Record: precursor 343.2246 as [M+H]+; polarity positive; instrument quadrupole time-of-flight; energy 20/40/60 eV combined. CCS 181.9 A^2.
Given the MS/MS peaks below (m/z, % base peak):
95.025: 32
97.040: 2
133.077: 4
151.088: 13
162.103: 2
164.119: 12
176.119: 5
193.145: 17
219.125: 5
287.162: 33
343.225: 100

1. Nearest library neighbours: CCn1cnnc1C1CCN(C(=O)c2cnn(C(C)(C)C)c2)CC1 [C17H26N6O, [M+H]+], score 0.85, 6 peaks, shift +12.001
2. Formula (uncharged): C18H26N6O
3. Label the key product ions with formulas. 287.162 C14H19N6O+, 193.145 C10H17N4+, 95.025 C4H3N2O+
4. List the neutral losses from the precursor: C4H8 (butene) to 287.162
5. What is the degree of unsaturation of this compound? 9
6. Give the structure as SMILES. Cc1n[nH]c(C2CN(C(=O)c3ccnn3CC(C)C)CC2C2CC2)n1
